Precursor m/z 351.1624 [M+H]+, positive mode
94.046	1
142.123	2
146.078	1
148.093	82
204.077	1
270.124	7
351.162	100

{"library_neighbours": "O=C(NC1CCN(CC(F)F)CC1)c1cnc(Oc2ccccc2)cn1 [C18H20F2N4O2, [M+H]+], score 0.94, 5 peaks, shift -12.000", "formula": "C17H20F2N4O2", "precursor_ion": "C17H21F2N4O2+", "fragments": "270.124 C15H16N3O2+, 148.093 C7H12F2N+", "smiles": "Cc1cc(-c2nc(C(=O)NC3CCN(CC(F)F)CC3)co2)ccn1", "instrument": "Orbitrap ID-X", "collision_energy": "NCE 20%"}
